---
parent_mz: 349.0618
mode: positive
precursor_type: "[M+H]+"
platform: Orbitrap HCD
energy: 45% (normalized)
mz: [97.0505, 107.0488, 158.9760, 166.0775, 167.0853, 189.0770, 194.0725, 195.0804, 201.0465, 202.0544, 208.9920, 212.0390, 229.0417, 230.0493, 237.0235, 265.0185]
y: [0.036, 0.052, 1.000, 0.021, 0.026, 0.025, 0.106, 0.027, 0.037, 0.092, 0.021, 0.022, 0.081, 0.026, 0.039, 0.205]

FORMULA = C16H14Cl2N4O
SMILES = Clc1ccc(COc2cccc(CNc3ncn[nH]3)c2)c(Cl)c1
